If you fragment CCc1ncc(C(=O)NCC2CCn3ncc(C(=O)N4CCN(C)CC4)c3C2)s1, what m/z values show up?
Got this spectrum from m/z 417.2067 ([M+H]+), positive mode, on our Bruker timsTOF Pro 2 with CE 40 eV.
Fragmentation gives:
30-100%	299.0961 [C15H15N4OS+]; 317.1074 [C15H17N4O2S+]
5-30%	140.0170 [C6H6NOS+]; 161.0709 [C9H9N2O+]; 204.0775 [C10H10N3O2+]; 216.0589; 244.0549 [C12H10N3OS+]; 319.1054
